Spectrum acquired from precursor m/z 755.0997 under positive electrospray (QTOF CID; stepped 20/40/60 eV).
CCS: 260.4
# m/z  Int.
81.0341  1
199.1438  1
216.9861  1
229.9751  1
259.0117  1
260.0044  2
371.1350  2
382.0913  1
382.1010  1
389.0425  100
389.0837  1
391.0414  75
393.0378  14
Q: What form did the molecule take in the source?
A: [2M+Na]+
Q: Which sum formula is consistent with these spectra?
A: C17H16Cl2N2O3
Q: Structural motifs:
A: amide, benzene ring, pyrrolidine, aryl chloride
Q: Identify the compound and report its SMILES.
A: o1nc(C(=O)N2CCC(Oc3ccc(Cl)c(Cl)c3)C2)cc1C1CC1
